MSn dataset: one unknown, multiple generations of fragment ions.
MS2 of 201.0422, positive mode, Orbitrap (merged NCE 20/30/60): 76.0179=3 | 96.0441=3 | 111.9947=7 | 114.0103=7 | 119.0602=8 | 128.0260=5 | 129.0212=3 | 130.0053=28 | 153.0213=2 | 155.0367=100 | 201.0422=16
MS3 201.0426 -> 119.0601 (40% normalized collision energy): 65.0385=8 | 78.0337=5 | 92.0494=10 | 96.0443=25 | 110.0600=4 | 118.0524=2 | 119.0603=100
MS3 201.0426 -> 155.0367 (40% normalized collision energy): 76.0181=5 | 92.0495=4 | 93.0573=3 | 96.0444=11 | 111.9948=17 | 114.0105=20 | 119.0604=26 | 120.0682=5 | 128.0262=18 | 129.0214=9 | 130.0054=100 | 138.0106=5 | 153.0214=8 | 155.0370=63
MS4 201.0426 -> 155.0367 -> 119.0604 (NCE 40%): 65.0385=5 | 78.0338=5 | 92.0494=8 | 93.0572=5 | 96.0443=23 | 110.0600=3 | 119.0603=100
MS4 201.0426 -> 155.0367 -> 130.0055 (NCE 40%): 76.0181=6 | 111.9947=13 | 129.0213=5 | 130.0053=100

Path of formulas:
C8H10ClN2O2+ -(CH3ClO2)-> C7H7N2+
C8H10ClN2O2+ -(CH2O2)-> C7H8ClN2+ -(ClH)-> C7H7N2+
{"adduct": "[M+H]+", "formula": "C8H9ClN2O2", "smiles": "CN(CC(=O)O)c1ccc(Cl)cn1", "name": "2-[(5-chloropyridin-2-yl)(methyl)amino]acetic acid"}
